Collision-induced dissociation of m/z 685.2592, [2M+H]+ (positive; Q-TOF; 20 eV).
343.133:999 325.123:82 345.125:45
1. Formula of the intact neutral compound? C15H22N2O5S
